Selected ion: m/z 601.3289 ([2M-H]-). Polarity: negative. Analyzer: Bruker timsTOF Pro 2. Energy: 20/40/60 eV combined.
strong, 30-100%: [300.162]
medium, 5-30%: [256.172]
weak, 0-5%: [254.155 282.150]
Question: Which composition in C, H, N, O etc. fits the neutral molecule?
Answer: C18H23NO3
Question: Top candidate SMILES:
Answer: C1C(C(=O)O)CCCC1C(=O)NCc1ccc(C2CC2)cc1
